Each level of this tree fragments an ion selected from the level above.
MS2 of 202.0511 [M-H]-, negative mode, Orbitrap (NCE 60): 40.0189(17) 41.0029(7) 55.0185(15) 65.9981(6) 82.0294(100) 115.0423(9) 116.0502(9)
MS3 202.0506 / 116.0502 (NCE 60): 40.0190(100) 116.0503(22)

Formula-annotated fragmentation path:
C11H8NO3-, minus C3H2O3 gives C8H6N-
- Molecular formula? C11H9NO3
- Identify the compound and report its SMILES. Cc1onc(-c2ccccc2)c1C(=O)O
- Title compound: 5-Methyl-3-phenylisoxazole-4-carboxylic acid
